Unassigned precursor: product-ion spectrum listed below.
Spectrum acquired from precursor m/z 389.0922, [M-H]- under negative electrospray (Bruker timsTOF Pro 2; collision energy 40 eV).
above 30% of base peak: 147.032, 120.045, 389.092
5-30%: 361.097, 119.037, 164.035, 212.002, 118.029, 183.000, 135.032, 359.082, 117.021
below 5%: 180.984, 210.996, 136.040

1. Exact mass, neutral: 390.0998
2. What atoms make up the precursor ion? C17H17N4O5S-
3. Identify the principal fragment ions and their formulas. 361.097 C16H17N4O4S-; 359.082 C16H15N4O4S-; 212.002 C8H6NO4S-; 120.045 C7H6NO-; 118.029 C7H4NO-
4. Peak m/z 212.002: C8H6NO4S-
5. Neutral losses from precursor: CO (carbon monoxide) to 361.097, CH2O (formaldehyde) to 359.082
6. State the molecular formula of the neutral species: C17H18N4O5S
7. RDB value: 11
8. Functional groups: lactam; sulfonamide; benzene ring; pyrimidine
9. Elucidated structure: CCn1cnc2c(c1=O)CCN(S(=O)(=O)c1ccc3c(c1)NC(=O)CO3)C2
